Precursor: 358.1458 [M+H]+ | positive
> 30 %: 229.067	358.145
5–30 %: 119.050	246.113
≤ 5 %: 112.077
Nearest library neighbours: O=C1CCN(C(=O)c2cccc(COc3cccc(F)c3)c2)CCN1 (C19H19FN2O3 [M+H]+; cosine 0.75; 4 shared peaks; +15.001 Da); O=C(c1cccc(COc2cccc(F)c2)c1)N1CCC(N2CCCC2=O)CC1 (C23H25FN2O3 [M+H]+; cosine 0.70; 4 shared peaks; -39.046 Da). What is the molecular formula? C20H20FNO4. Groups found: carboxylic acid, amide, benzene ring, piperidine, aryl fluoride. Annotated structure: O=C(O)C1CCN(C(=O)c2cccc(COc3cccc(F)c3)c2)CC1. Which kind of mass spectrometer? Bruker timsTOF Pro 2. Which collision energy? 20 eV. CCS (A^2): 183.1.
